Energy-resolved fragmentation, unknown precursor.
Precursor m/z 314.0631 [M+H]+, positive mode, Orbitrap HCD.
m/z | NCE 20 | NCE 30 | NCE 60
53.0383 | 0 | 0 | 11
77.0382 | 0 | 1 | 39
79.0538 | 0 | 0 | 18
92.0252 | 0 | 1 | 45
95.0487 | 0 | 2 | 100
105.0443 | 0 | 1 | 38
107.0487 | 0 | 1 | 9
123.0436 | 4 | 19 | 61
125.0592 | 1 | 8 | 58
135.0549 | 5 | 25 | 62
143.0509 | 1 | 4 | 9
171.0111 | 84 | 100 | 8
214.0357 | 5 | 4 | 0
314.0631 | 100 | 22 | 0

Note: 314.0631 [C12H16N3O3S2+] is the top peak at low CE, replaced by 95.0487 [C6H7O+] once the energy is high.
FRAGMENTS	171.0111 C7H7O3S+, 95.0487 C6H7O+, 79.0538 C6H7+, 77.0382 C6H5+
FORMULA	C12H15N3O3S2
SMILES	COc1ccc(S(=O)(=O)Nc2nnc(C(C)C)s2)cc1
